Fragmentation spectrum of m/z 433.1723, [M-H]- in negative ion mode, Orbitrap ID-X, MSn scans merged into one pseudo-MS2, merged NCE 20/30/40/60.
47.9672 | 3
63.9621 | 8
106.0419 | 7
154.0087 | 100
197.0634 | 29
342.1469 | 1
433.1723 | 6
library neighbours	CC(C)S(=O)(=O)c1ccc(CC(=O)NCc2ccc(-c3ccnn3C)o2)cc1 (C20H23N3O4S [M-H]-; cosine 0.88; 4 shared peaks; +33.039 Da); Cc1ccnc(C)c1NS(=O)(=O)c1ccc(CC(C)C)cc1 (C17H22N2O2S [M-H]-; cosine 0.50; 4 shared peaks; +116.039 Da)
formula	C21H27FN4O3S
fragments	197.0634 C10H13O2S-, 63.9621 O2S-
smiles	CC(C)S(=O)(=O)c1ccc(CC(=O)NCC2CCN(c3ncc(F)cn3)CC2)cc1
